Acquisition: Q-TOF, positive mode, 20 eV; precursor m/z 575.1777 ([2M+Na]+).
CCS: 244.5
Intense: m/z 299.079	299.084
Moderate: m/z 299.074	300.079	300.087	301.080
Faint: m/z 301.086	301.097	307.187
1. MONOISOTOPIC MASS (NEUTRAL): 276.0932
2. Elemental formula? C14H16N2O2S
